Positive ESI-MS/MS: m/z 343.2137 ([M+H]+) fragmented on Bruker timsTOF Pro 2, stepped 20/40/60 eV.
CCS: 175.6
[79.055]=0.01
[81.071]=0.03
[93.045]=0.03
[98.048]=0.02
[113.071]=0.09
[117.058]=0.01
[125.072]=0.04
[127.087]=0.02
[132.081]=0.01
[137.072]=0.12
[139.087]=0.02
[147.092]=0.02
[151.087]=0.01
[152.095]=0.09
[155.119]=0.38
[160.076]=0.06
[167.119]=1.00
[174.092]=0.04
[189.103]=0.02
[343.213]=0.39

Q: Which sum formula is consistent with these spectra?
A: C19H26N4O2
Q: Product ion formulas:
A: 167.119 C9H15N2O+; 155.119 C8H15N2O+; 137.072 C7H9N2O+
Q: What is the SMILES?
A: COc1c(CNC2CC(=O)N(c3ccccc3)C2)c(C(C)C)nn1C
